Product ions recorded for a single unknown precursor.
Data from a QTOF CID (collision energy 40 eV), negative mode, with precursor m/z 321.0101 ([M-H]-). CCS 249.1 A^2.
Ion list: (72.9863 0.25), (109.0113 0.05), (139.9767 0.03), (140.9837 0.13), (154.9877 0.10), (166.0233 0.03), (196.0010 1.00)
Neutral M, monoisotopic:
322.0170
Formula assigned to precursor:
C10H8F3N4OS2-
Fragment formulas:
196.0010 C7H6N3S2-
Deduce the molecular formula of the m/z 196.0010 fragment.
C7H6N3S2-
Which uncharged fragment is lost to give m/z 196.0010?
C3H2F3NO
Which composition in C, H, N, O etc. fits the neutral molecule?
C10H9F3N4OS2
Total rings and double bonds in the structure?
7
Functional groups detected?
urea, thiophene, trifluoromethyl
Annotated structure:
n1c(-c2sccc2C)nsc1NC(=O)NCC(F)(F)F
